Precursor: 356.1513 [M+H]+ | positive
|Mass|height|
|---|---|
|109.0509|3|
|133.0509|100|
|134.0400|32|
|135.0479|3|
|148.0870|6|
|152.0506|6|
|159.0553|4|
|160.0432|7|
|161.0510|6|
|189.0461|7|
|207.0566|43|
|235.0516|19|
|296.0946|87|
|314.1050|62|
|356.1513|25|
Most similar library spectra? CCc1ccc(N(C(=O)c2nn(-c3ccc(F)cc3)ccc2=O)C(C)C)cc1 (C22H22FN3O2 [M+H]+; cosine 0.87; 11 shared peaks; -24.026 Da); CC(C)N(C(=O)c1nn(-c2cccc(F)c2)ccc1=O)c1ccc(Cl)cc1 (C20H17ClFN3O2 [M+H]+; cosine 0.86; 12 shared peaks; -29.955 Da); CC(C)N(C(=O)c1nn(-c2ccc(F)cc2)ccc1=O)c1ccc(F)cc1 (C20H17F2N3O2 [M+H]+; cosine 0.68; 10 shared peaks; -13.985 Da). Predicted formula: C18H18FN5O2. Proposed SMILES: C(=O)(c1nn(-c2ccc(F)cc2)ccc1=O)N(c1cnn(C)c1)C(C)C. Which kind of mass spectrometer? Orbitrap ID-X. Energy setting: NCE 20/30/60 merged.
